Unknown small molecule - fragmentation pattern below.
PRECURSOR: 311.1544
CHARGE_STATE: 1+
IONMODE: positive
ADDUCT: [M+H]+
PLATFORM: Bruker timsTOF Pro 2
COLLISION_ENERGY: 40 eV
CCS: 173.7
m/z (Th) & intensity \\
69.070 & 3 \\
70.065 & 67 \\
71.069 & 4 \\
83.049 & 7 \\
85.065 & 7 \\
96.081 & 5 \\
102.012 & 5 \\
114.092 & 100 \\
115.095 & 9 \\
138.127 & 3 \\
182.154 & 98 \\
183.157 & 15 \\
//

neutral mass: 310.1463
precursor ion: C14H23N4O2S+
formula: C14H22N4O2S
smiles: O=C(CN(CC1CCCO1)C1CCCC1)Nc1nncs1
name: 2-{cyclopentyl[(oxolan-2-yl)methyl]amino}-N-(1,3,4-thiadiazol-2-yl)acetamide
